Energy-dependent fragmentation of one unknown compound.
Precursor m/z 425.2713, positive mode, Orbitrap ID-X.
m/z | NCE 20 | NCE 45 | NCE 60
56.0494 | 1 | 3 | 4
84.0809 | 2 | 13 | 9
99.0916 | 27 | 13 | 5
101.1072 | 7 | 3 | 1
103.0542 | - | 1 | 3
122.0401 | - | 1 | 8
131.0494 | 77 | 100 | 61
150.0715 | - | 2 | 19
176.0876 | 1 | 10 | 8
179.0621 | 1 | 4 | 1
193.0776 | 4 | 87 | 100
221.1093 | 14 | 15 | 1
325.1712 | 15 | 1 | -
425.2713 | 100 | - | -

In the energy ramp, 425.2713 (C25H34FN4O+) starts as the base peak and 193.0776 (C10H10FN2O+) ends as it.
Question: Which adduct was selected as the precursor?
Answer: [M+H]+
Question: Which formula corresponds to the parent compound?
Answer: C25H33FN4O
Question: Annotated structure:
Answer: CC1CN(Cc2ccc(CC(=O)N3CCC(Nc4cccc(F)c4)CC3)cc2)CCN1
Question: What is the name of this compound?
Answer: Camicinal
